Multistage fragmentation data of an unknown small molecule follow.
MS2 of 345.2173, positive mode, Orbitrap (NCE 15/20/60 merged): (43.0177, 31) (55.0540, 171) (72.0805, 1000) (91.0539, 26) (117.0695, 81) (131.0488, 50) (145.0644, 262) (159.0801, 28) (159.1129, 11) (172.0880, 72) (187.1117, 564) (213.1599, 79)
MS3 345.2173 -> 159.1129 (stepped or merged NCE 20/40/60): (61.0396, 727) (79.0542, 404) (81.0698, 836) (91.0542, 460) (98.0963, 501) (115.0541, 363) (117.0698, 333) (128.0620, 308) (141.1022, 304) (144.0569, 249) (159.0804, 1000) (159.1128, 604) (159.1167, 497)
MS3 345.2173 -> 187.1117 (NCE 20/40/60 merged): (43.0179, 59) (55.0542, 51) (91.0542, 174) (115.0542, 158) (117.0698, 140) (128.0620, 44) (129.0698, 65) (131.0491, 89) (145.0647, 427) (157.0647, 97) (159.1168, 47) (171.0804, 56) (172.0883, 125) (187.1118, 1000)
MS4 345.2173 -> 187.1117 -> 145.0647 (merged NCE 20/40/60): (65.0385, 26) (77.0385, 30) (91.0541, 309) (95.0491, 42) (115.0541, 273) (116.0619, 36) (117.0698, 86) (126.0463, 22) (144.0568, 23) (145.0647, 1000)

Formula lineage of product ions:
C20H29N2O3+ -(C13H14O)-> C7H15N2O2+
C20H29N2O3+ -(C7H14N2O2)-> C13H15O+ -(C3H6)-> C10H9O+
Ion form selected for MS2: [M+H]+. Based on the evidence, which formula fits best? C20H28N2O3. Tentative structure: Cc1c(C(NC(=O)NC2CCC(O)CC2)C(C)C)oc2ccccc12.
